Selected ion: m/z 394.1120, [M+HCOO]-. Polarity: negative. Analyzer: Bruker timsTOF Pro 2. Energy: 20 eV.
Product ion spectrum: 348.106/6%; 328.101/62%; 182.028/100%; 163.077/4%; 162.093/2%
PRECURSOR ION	C19H21FNO5S-
FRAGMENTS	348.106 C18H19FNO3S-, 328.101 C18H18NO3S-, 182.028 C8H8NO2S-
NEUTRAL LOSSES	CH2O2 (formic acid from the adduct) to 348.106
FORMULA	C18H20FNO3S
RDBE	9
GROUPS	amide; benzene ring; aryl fluoride
SMILES	Cc1cccc(CCC(=O)NCCS(=O)(=O)c2ccccc2F)c1
